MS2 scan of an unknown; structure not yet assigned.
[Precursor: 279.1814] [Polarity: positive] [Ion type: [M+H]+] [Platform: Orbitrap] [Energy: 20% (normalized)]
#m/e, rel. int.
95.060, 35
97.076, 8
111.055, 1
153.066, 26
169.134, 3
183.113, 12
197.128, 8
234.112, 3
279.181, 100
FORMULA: C14H22N4O2
RDBE: 6
SMILES: Cn1ccnc1COCC(=O)NC12CCCC1NCC2
